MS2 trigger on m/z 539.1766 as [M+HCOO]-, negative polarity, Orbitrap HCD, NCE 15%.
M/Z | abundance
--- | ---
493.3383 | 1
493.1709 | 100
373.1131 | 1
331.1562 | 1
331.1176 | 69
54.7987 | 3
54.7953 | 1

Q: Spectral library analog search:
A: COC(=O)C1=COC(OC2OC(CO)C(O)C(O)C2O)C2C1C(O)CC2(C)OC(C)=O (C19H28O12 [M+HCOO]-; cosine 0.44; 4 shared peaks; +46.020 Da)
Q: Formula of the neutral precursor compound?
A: C24H30O11
Q: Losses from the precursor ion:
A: CH2O2 (formic acid from the adduct) to 493.1709
Q: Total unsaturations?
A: 10
Q: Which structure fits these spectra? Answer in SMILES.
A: CC1C(=O)CC2C(C(=O)OCCc3ccc(O)cc3)=COC(OC3OC(CO)C(O)C(O)C3O)C12
Q: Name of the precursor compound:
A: Syringopicroside
